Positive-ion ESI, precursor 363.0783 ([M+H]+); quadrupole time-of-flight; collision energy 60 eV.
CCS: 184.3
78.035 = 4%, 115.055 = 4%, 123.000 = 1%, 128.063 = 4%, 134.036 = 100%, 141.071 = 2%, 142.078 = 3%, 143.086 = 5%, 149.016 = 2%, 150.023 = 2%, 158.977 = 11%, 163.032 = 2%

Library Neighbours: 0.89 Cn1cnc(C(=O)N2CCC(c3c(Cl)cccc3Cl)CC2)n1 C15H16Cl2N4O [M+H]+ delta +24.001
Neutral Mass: 362.0701
Candidate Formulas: C21H7FN6 (-1.7 ppm), C17H16Cl2N4O (+2.5 ppm), C12H22Cl2FN2O3P (-5.2 ppm), C11H10F4N8S (+6.9 ppm), C9H12F5N6O2P (+8.5 ppm); 147 CHNOPSFCl formulas within 10 ppm
Formula: C17H16Cl2N4O
Smiles: Cn1ncc(C(=O)N2CCC(c3c(Cl)cccc3Cl)CC2)c1C#N
